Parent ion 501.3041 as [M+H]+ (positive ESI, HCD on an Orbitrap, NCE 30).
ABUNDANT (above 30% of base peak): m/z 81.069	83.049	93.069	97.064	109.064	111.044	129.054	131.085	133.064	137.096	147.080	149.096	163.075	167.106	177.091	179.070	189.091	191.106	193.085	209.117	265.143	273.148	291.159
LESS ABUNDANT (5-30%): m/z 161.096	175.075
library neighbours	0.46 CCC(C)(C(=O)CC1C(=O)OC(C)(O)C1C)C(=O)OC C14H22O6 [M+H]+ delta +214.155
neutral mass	500.2985
formula	C26H44O9
fragments	291.159 C17H23O4+, 179.070 C10H11O3+, 111.044 C6H7O2+
np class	Polyketides / Linear polyketides
groups	carboxylic acid, ester, alcohol, epoxide, long alkyl chain
name	Mupirocin
smiles	CC(=CC(=O)OCCCCCCCCC(=O)O)CC1OCC(CC2OC2C(C)C(C)O)C(O)C1O
main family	Pseudomonadaceae
